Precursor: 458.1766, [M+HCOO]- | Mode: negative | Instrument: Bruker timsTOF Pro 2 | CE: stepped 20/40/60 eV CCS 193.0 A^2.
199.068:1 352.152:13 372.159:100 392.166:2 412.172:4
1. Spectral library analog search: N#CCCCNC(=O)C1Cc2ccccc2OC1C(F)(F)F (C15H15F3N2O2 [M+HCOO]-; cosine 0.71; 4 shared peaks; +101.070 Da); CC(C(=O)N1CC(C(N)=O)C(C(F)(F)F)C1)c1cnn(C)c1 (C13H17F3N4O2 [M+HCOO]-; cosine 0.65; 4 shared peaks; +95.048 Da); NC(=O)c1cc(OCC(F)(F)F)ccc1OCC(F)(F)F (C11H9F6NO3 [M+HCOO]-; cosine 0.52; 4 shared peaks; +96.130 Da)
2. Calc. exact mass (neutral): 413.1787
3. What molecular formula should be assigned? C17H22F3N7O2
4. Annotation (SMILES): Cc1nn(CC(F)(F)F)c(C)c1C1COCCN1C(=O)c1nc2n(n1)CCCN2
